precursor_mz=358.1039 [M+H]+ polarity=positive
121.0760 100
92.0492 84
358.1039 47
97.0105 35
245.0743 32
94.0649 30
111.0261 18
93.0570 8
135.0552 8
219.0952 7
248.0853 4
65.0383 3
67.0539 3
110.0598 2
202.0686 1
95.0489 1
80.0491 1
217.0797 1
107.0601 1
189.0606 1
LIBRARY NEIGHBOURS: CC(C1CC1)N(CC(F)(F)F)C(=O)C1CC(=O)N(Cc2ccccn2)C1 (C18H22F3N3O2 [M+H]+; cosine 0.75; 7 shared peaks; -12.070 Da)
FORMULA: C18H19N3OS2
SMILES: O=C(NCc1cccs1)N(CCc1cccs1)Cc1cccnc1
INSTRUMENT: Orbitrap ID-X
COLLISION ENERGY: merged NCE 20/30/60
